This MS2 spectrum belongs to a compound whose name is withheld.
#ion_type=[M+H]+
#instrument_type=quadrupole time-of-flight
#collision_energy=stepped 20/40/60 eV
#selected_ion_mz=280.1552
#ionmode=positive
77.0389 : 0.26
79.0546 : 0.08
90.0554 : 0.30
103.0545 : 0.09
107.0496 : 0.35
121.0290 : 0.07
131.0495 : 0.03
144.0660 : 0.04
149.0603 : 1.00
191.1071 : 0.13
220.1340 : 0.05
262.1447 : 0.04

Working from [M+H]+: M = 280.1552 - 1.0073 = 279.1479 Da.
Accurate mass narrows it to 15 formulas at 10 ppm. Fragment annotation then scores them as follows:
C15H21NO4 +3.1 ppm, 100%
C13H18FN5O -5.8 ppm, 33%
C9H22N5O3P +6.8 ppm, 25%
C8H18FN7O3 +8.6 ppm, 67%
C15H21NO4 is favoured by the fragmentation data (+3.1 ppm; RDBE 6).
Identify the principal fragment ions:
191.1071 C12H15O2+, loss of C3H7NO2
149.0603 C9H9O2+, loss of C6H13NO2
107.0496 C7H7O+, loss of C8H15NO3
103.0545 C8H7+, loss of C7H15NO4
90.0554 C3H8NO2+, loss of C12H14O2
79.0546 C6H7+, loss of C9H15NO4
77.0389 C6H5+, loss of C9H17NO4; phenyl
These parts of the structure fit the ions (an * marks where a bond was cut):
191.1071 *C(=O)CCOc1ccc(C(C)C)cc1
149.0603 *C(=O)CCOc1ccc(*)cc1
107.0496 *COc1ccc(*)cc1
90.0554 *NCC(=O)OC
Conclusion: methyl 2-{3-[4-(propan-2-yl)phenoxy]propanamido}acetate, C15H21NO4, COC(=O)CNC(=O)CCOc1ccc(C(C)C)cc1.
